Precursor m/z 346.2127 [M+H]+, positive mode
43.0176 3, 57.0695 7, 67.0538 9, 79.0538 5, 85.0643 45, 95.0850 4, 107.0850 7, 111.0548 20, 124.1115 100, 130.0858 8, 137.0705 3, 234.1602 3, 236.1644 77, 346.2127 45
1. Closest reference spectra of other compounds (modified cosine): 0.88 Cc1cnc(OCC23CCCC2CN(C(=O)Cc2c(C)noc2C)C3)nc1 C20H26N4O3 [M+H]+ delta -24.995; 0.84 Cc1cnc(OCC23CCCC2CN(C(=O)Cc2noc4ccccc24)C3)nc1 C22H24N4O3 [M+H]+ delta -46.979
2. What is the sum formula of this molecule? C19H27N3O3
3. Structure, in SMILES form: Cc1cnc(OCC23CCCC2CN(C(=O)C2CCCCO2)C3)nc1
4. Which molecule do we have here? 5-methyl-2-{[2-(oxane-2-carbonyl)-octahydrocyclopenta[c]pyrrol-3a-yl]methoxy}pyrimidine
5. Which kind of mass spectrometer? Orbitrap ID-X
6. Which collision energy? NCE 20/30/60 merged
